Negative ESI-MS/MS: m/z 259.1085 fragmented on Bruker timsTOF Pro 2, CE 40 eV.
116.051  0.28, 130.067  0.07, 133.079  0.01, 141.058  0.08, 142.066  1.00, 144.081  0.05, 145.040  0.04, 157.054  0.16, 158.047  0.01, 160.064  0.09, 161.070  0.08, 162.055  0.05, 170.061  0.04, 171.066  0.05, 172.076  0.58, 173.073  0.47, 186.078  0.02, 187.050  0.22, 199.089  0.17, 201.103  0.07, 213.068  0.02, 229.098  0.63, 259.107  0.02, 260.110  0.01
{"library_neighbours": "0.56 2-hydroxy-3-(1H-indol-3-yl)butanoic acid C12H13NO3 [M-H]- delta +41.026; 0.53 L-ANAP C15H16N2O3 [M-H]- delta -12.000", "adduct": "[M-H]-", "neutral_mass": "260.1161", "candidate_formulas": "C14H16N2O3 (-1.2 ppm), C10H20F3O2P (+1.8 ppm), C6H18ClFN6O2 (-2.3 ppm), C12H15F3N2O (+8.2 ppm), C10H12N8O (+9.1 ppm); 17 CHNOPSFCl formulas within 10 ppm", "formula": "C14H16N2O3", "name": "3-methyl-N-(2-methyl-1-oxo-2,3-dihydro-1H-isoindol-4-yl)oxetane-3-carboxamide", "smiles": "CN1Cc2c(NC(=O)C3(C)COC3)cccc2C1=O"}
